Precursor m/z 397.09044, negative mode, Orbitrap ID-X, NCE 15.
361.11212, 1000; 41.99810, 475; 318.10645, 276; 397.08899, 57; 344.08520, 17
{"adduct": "[M+Cl]-", "formula": "C17H19FN4O2S", "fragments": "41.99810 CNO-", "diagnostic_ions": "41.99810 = cyanate", "class": "Organoheterocyclic compounds > Thiophenes > Thiophene carboxylic acids and derivatives", "smiles": "C(=O)(NC1CCCNC1)c1sc(-c2cccc(F)c2)cc1NC(N)=O"}
